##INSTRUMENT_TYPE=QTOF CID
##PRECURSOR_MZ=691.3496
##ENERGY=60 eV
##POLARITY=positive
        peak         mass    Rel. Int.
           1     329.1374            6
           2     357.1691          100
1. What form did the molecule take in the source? [2M+Na]+
2. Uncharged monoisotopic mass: 334.1794
3. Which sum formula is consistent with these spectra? C20H22N4O
4. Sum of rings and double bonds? 12
5. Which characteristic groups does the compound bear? amide, benzene ring, pyrazole, pyrimidine
6. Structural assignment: CC(C)N(C(=O)c1cnn2c(-c3ccccc3)ccnc12)C1CCC1
